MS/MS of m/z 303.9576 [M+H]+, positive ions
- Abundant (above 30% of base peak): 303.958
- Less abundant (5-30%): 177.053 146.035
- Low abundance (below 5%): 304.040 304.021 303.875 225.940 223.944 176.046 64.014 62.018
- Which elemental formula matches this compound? C8H6IN3O2
- Note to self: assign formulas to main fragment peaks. 177.053 C8H7N3O2+, 146.035 C7H4N3O+
- Which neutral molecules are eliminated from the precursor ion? I (an iodine radical) to 177.053
- Enter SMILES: c1nc2n[nH]c(I)c2cc1C(=O)OC
- Assigned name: METHYL 3-IODO-1H-PYRAZOLO[3,4-B]PYRIDINE-5-CARBOXYLATE
- Instrument: Orbitrap ID-X
- Energy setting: NCE 20%
